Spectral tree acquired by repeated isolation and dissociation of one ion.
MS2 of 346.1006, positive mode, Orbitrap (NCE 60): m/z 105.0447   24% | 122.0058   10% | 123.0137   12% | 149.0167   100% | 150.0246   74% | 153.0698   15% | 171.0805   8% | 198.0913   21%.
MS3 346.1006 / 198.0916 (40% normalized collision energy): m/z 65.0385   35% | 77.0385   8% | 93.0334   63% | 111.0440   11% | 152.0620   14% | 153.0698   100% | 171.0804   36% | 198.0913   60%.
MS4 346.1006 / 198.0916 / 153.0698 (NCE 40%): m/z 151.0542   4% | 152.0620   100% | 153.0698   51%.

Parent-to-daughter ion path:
C20H16N3OS+, minus C7H4N2S gives C13H12NO+, minus CH3NO gives C12H9+
{"adduct": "[M+H]+", "formula": "C20H15N3OS", "smiles": "C(=NNc1nc2ccccc2s1)c1cccc(Oc2ccccc2)c1"}
